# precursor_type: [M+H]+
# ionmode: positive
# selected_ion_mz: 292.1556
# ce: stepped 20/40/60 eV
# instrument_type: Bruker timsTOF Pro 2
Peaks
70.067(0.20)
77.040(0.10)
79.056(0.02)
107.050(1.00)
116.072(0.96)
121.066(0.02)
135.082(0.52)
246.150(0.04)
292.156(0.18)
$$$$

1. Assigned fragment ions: 135.082 C9H11O+; 116.072 C5H10NO2+; 107.050 C7H7O+; 77.040 C6H5+; 70.067 C4H8N+
2. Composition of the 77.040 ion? C6H5+
3. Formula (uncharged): C16H21NO4
4. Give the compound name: (2R)-1-[3-(4-ethoxyphenyl)propanoyl]pyrrolidine-2-carboxylic acid
5. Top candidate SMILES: C(C)Oc1ccc(CCC(=O)N2CCCC2C(=O)O)cc1
